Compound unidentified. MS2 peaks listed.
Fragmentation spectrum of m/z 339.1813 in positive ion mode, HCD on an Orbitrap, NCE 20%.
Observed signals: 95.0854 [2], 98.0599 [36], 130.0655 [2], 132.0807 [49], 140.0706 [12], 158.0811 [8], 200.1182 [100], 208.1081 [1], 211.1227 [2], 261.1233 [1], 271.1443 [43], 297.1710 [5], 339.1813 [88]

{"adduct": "[M+H]+", "neutral_mass": "338.1743", "fragments": "271.1443 C16H19N2O2+, 200.1182 C12H14N3+, 132.0807 C9H10N+", "formula": "C19H22N4O2", "rdbe": "11", "groups": "amide; benzene ring; pyrrolidine; pyrazole", "smiles": "CC(=O)N1CCC(C(=O)N2CC(n3cccn3)Cc3ccccc32)C1"}
